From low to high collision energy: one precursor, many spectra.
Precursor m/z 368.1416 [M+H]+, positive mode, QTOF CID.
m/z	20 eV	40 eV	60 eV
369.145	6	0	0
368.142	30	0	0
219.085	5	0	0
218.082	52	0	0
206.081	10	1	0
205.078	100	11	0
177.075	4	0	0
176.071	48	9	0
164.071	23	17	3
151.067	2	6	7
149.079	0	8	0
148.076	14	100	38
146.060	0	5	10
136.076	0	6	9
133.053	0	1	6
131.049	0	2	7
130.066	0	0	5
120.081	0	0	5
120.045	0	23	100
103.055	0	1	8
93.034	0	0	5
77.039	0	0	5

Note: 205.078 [C11H10FN2O+] is the top peak at low CE, replaced by 120.045 [C7H6NO+] once the energy is high.
formula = C20H18FN3O3
name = 4-{2-[3-(3-fluoro-4-methylphenyl)-1,2,4-oxadiazol-5-yl]ethyl}-2-methyl-3,4-dihydro-2H-1,4-benzoxazin-3-one
smiles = C1(=O)C(C)Oc2ccccc2N1CCc1nc(-c2ccc(C)c(F)c2)no1
